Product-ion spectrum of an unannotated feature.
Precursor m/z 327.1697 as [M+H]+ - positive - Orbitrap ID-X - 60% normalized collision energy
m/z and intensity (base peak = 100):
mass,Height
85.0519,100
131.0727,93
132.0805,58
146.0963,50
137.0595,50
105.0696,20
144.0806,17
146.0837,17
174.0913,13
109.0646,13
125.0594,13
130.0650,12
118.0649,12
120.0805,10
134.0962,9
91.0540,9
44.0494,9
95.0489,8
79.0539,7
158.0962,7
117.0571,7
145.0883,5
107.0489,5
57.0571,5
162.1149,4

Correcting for [M+H]+, the parent compound comes out at 327.1697 - 1.0073 = 326.1624 Da.
Within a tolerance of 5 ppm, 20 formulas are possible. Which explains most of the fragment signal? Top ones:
C13H23N6O2P +1.3 ppm, 100%
C19H22N2O3 -1.9 ppm, 100%
C12H19FN8O2 +2.8 ppm, 100%
Tie-break: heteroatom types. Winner C19H22N2O3 (-1.9 ppm, RDBE 10); runner-up C13H23N6O2P needs more element kinds.
Fragment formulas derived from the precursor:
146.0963 C10H12N+, loss of C9H11NO3
144.0806 C10H10N+, loss of C9H13NO3
137.0595 C8H9O2+, loss of C11H14N2O
132.0805 C9H10N+, loss of C10H13NO3
131.0727 C9H9N+, loss of C10H14NO3
105.0696 C8H9+, loss of C11H14N2O3
85.0519 C4H7NO+, loss of C15H16NO2
Assigned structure c1(OC)cccc(OCC(=O)N2CCN(C)c3ccccc3C2)c1; molecular formula C19H22N2O3.
